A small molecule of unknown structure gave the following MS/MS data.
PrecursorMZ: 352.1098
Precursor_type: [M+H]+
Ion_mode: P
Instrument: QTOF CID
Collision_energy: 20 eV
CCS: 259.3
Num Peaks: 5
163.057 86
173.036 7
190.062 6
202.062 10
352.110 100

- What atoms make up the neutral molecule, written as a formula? C19H14FN3O3
- Tentative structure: Cc1c(CNC(=O)c2n[nH]c(=O)c3ccccc23)oc2ccc(F)cc12
- Putative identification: N-[(5-fluoro-3-methyl-1-benzofuran-2-yl)methyl]-4-oxo-3,4-dihydrophthalazine-1-carboxamide
